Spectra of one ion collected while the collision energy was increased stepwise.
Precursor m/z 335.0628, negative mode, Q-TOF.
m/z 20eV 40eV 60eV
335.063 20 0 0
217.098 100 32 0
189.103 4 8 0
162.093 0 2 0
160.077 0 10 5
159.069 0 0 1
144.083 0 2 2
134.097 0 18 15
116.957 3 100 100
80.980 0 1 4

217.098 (C12H13N2O2-) rules the low-energy spectrum, and 116.957 (C4H2ClS-) rules the high-energy one.
{"adduct": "[M-H]-", "formula": "C16H17ClN2O2S", "smiles": "c1c(Cl)csc1C(=O)NCC(=O)Nc1c(C)cc(C)cc1C"}
